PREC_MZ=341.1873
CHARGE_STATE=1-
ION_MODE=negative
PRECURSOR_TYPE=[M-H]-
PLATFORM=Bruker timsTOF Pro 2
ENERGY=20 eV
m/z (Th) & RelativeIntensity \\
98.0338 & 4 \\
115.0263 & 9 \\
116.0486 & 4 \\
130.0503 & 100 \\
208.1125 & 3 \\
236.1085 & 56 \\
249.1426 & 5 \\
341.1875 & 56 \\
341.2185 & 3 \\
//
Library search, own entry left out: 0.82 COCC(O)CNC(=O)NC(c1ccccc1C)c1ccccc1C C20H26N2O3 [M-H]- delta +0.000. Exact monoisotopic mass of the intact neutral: 342.1943. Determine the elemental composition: C20H26N2O3. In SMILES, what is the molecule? COCC(O)CNC(=O)NC(c1cccc(C)c1)c1cccc(C)c1.
